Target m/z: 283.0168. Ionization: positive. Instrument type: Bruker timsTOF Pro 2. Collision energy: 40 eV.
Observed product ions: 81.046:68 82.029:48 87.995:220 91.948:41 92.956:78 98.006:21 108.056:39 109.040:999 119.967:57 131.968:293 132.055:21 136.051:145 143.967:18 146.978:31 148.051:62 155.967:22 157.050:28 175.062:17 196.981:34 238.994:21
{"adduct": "[M+H]+", "neutral_mass": "282.0091", "fragments": "131.968 C4H3ClNS+; 119.967 C3H3ClNS+", "formula": "C9H7ClN6OS", "groups": "pyrazole, thiazole, aryl chloride", "smiles": "Cn1ncc2c(=O)n(Cc3ncc(Cl)s3)nnc21"}
